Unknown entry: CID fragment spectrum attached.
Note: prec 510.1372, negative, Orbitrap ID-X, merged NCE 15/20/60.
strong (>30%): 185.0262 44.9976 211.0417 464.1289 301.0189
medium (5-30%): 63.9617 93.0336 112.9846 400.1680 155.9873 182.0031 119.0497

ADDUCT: [M+HCOO]-
FORMULA: C21H27N3O5S2
SMILES: CCOc1ccc(S(=O)(=O)C2CS(=O)(=O)CC2N2CCN(c3ccccn3)CC2)cc1
